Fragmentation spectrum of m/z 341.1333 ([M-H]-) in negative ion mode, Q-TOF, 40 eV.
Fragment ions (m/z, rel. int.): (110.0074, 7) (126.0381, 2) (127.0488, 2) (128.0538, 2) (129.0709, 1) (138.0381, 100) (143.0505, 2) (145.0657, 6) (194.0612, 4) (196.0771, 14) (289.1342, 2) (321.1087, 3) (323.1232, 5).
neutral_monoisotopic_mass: 342.1402. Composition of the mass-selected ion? C19H21N2O2S-. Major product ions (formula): 145.0657 C10H9O-; 138.0381 C7H8NS-; 110.0074 C5H4NS-. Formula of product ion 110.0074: C5H4NS-. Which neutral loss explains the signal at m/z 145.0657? C9H12N2OS. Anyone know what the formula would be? C19H22N2O2S. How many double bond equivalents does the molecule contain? 10. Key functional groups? amide, alcohol, benzene ring, thiazole. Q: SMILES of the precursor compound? c1(CNC(=O)C2(O)CCc3ccccc3C2)nc2c(s1)CCCC2. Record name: 2-hydroxy-N-[(4,5,6,7-tetrahydro-1,3-benzothiazol-2-yl)methyl]-1,2,3,4-tetrahydronaphthalene-2-carboxamide.
